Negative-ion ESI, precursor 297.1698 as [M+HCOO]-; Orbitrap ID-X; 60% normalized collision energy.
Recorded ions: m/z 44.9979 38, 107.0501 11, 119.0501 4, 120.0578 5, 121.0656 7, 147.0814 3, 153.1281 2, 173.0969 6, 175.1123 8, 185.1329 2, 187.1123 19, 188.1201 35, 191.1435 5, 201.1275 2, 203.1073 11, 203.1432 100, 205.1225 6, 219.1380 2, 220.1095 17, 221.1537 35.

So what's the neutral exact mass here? 252.1725
Determine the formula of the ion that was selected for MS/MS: C16H25O5-
For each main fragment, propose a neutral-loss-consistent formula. 221.1537 C14H21O2-; 220.1095 C13H16O3-; 203.1432 C14H19O-; 188.1201 C13H16O-; 187.1123 C13H15O-
m/z 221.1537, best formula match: C14H21O2-
Precursor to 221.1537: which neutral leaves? C2H4O3
Anyone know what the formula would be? C15H24O3
Calculate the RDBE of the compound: 4
Classification: Organic oxygen compounds > Organooxygen compounds > Carbonyl compounds
Biosynthetic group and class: Terpenoids / Sesquiterpenoids
Present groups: ketone, alcohol
Name: 2alpha,11-dihydroxy-6-oxodrim-7-ene
Deduced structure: CC1=CC(=O)C2C(C)(C)CC(O)CC2(C)C1CO
Source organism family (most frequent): Trichocomaceae
